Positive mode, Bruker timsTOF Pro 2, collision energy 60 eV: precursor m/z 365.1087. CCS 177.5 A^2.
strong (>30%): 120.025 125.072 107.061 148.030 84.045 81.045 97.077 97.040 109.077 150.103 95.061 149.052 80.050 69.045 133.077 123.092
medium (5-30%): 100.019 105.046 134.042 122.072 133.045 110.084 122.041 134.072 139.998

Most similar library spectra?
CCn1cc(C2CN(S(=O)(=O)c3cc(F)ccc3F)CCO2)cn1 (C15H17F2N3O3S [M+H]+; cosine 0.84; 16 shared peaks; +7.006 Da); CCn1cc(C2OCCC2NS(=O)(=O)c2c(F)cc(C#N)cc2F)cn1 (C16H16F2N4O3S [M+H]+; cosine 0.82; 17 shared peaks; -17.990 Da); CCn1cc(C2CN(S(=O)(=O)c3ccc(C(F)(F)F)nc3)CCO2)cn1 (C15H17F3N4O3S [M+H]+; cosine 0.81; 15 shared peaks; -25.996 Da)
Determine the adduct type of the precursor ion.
[M+H]+
Monoisotopic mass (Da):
364.1005
Anyone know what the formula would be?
C16H17FN4O3S
Major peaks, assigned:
120.025 C7H3FN+; 84.045 C4H6NO+; 81.045 C4H5N2+
Functional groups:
nitrile; sulfonamide; benzene ring; pyrazole; aryl fluoride
What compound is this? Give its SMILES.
c1c(C2OCCC2NS(=O)(=O)c2cccc(F)c2C#N)cnn1CC
What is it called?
2-cyano-N-[(2R,3S)-2-(1-ethyl-1H-pyrazol-4-yl)oxolan-3-yl]-3-fluorobenzene-1-sulfonamide
